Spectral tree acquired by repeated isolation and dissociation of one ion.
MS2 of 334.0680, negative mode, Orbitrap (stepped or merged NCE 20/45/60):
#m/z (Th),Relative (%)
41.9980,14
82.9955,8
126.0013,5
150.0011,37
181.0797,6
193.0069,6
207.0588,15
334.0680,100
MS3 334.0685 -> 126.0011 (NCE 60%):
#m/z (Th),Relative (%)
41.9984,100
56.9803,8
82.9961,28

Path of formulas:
C15H16N3O2S2- -(C10H12N2OS)-> C5H4NOS-
Which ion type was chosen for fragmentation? [M-H]-
Anyone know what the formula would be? C15H17N3O2S2
Which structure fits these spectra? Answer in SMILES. CCN1CCc2c(sc(NC(=O)c3cccs3)c2C(N)=O)C1
